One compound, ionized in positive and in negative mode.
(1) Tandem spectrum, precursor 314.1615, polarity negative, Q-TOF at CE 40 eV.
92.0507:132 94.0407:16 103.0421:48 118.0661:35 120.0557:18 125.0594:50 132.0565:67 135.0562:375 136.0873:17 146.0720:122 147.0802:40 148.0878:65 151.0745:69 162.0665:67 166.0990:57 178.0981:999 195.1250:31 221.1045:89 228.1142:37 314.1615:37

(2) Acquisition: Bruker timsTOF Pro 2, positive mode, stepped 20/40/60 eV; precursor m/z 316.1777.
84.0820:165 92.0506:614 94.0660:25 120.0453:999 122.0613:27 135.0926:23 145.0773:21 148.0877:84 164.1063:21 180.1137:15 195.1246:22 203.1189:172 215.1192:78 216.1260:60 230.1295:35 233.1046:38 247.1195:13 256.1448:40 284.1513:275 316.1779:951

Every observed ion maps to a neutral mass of 315.1688 from 314.1615 as [M-H]-, 315.1704 from 316.1777 as [M+H]+.
1. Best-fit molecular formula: C16H21N5O2
2. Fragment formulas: from the [M+H]+ precursor, 284.1513 C15H18N5O+, 203.1189 C12H15N2O+, 120.0453 C7H6NO+, 92.0506 C6H6N+, 84.0820 C5H10N+
3. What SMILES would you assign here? c1(COC)n[nH]c(C2CCCCN2C(=O)c2ccc(C)nc2)n1
